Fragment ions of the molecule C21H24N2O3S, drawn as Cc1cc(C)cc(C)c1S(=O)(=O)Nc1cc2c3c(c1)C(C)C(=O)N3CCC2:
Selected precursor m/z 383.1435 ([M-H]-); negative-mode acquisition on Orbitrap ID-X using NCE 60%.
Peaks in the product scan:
Dominant (30-100%): 200.0945 123.0557 82.0166 165.0371 | Intermediate (5-30%): 137.0713 383.1425 44.9976 63.9618 41.9980 319.1804 135.0808 291.1494 201.1023 276.1747 183.0477 | Minor (0-5%): 175.0503 214.0741 83.0244 119.0859 213.1020
